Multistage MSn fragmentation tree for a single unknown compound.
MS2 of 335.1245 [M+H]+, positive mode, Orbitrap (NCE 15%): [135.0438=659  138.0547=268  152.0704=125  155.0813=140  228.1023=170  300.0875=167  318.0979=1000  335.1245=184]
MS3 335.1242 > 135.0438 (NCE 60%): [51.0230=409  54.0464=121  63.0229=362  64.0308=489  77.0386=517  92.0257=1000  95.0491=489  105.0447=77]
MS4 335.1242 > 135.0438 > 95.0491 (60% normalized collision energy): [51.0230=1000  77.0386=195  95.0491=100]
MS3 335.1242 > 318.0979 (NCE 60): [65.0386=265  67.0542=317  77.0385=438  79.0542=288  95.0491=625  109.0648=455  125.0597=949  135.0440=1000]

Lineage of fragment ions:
C16H19N2O6+ -(C8H12N2O4)-> C8H7O2+ -(C2O)-> C6H7O+
C16H19N2O6+ -(H3N)-> C16H16NO6+
{"formula": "C16H18N2O6", "smiles": "COc1cccc(C(=O)NC2CC(N)(C(=O)O)C3C(C(=O)O)C23)c1"}
